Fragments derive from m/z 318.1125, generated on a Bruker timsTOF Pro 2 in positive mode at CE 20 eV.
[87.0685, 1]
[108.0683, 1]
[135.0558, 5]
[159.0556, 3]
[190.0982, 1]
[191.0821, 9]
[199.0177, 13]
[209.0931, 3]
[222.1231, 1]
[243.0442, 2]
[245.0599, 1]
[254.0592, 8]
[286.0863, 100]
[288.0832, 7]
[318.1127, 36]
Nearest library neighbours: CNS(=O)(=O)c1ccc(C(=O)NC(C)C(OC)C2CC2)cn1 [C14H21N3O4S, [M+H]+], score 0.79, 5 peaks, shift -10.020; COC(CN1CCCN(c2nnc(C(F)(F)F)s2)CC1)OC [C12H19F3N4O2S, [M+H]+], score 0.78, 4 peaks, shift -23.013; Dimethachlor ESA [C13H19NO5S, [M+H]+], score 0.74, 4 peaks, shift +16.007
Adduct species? [M+H]+
Possible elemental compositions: C12H19N3O5S (+2.2 ppm), C14H16N5O2P (+3.3 ppm), C10H13F6N5 (-7.2 ppm), C18H12FN5 (-7.7 ppm); 54 CHNOPSFCl formulas within 10 ppm
Empirical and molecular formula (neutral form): C12H19N3O5S
Functional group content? amide; methoxy; sulfonamide; pyridine
Identify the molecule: N-(1,1-dimethoxypropan-2-yl)-6-(methylsulfamoyl)pyridine-3-carboxamide
Output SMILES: CNS(=O)(=O)c1ccc(C(=O)NC(C)C(OC)OC)cn1
